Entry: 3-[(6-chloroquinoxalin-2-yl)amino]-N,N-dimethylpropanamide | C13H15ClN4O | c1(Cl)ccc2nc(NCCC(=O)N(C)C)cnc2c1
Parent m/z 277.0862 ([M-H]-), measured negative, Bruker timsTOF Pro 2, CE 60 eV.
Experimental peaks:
(114.0228 0.07) / (115.0293 0.98) / (119.0365 0.02) / (142.0401 0.08) C8H4N3- / (151.0065 1.00) / (152.0152 0.02) / (178.0177 0.23) C8H5ClN3-
CCS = 163.0
